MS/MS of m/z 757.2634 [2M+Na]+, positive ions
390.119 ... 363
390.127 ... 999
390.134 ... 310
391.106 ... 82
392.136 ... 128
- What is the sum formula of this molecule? C20H21N3O2S
- Instrument: Bruker timsTOF Pro 2
- Collision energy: 40 eV
- CCS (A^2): 288.2
